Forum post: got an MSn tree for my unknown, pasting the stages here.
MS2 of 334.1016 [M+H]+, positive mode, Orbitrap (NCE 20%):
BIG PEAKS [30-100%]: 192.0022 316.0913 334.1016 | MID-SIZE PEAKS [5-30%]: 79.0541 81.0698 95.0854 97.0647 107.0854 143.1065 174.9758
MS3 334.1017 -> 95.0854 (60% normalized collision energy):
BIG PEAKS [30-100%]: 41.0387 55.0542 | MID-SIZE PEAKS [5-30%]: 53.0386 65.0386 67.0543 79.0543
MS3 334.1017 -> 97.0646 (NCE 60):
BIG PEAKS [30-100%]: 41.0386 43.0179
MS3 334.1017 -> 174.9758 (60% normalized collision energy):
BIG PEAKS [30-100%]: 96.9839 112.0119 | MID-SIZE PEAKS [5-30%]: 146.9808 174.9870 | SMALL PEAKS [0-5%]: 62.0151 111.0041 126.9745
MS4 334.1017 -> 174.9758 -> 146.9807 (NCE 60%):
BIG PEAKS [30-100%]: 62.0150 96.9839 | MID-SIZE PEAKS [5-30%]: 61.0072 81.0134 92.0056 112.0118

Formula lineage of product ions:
C15H19ClF2NO3+ -(C8H8ClF2NO3)-> C7H11+
C15H19ClF2NO3+ -(C9H10ClF2NO2)-> C6H9O+
C15H19ClF2NO3+ -(C8H17NO2)-> C7H2ClF2O+ -(CO)-> C6H2ClF2+
- What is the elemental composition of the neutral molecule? C15H18ClF2NO3
- Structure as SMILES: O=C(NC(CCO)C1CCOCC1)c1cc(F)c(F)cc1Cl
